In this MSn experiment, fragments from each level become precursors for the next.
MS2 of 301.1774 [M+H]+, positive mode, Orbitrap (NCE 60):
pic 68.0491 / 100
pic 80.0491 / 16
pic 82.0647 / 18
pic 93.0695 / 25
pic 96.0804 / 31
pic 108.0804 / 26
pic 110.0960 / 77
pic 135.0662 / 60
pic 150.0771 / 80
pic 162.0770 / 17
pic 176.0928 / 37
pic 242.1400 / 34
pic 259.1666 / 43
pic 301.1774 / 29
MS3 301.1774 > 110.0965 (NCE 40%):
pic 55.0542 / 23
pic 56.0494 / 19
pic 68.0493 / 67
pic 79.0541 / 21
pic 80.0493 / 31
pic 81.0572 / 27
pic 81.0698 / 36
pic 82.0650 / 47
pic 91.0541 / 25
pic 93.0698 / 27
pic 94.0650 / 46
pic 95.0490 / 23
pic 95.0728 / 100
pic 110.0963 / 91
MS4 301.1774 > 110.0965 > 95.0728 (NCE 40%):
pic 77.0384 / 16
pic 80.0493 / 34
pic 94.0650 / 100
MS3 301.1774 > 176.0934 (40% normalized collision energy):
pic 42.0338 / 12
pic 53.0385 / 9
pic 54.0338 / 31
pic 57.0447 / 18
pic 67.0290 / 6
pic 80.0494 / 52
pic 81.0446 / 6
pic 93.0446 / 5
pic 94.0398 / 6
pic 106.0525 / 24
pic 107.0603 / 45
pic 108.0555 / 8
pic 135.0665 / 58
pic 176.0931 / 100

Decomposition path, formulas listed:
C15H21N6O+ -(C8H9N5O)-> C7H12N+ -(CH3)-> C6H9N+
C15H21N6O+ -(C7H11NO)-> C8H10N5+
1. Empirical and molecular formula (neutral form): C15H20N6O
2. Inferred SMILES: CC(=O)N1CC2CC(C)N(c3ccc4nnc(C)n4n3)C2C1
